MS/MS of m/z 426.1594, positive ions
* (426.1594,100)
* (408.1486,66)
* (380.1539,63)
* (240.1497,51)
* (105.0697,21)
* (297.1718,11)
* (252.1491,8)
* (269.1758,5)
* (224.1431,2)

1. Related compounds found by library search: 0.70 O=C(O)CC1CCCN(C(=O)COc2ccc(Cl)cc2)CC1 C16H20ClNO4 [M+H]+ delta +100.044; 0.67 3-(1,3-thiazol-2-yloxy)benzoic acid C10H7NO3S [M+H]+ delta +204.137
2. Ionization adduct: [M+H]+
3. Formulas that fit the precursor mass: C21H23N5O3S (-0.1 ppm), C15H30F3NO5S2 (+0.9 ppm), C18H30ClF2N3S2 (-3.9 ppm), C12H24ClN9O6 (-4.0 ppm), C19H28N3O4PS (-4.0 ppm); 83 CHNOPSFCl formulas within 5 ppm
4. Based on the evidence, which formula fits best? C21H23N5O3S
5. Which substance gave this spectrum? 4-{[1-(2-phenylethyl)-1H-1,2,3-triazol-4-yl]methyl}-1-(1,3-thiazole-5-carbonyl)piperidine-4-carboxylic acid
6. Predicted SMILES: O=C(c1cncs1)N1CCC(Cc2cn(CCc3ccccc3)nn2)(C(=O)O)CC1
7. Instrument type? Orbitrap ID-X
8. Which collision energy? NCE 20
